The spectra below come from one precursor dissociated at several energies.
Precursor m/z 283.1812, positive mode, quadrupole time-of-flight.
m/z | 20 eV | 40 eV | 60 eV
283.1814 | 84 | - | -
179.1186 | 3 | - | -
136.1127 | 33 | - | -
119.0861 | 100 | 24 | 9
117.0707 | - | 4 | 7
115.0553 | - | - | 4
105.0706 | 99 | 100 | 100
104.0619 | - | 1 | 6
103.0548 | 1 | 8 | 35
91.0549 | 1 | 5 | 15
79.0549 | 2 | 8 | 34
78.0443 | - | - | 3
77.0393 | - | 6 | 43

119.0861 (C9H11+) rules the low-energy spectrum, and 105.0706 (C8H9+) rules the high-energy one.
- which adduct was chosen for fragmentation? [M+H]+
- Determine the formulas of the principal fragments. 136.1127 C9H14N+; 119.0861 C9H11+; 105.0706 C8H9+; 103.0548 C8H7+; 91.0549 C7H7+; 79.0549 C6H7+; 77.0393 C6H5+
- Formula: C18H22N2O
- Please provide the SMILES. c1cccc(CCNC(=O)NCc2ccc(C)cc2)c1C
